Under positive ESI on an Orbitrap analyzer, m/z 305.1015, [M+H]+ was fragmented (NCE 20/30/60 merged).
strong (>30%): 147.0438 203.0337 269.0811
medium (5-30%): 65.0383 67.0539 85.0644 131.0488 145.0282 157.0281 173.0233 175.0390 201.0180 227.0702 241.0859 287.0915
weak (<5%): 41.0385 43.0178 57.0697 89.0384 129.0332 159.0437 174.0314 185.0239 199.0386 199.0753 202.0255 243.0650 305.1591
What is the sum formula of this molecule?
C16H16O6
Which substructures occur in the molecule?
alcohol, benzene ring, furan
Connectivity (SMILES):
CC(C)(O)C(O)COc1c2occc2cc2ccc(=O)oc12
Known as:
Heraclenol
Occurs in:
Skimmia laureola, Rhadinothamnus rudis and 9 more
